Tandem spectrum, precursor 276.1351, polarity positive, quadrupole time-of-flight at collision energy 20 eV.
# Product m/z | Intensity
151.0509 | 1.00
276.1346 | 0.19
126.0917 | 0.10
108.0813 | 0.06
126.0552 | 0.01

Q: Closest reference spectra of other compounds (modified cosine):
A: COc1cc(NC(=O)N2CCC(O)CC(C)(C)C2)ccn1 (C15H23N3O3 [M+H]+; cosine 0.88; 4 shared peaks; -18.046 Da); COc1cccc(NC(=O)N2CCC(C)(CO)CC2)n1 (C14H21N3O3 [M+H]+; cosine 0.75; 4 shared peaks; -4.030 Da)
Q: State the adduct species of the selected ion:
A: [M+H]+
Q: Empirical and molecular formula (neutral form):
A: C14H17N3O3
Q: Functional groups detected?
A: alcohol; methoxy; urea; pyridine; piperidine; alkyne
Q: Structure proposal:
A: C1CN(C(=O)Nc2ccnc(OC)c2)CCC1(O)C#C
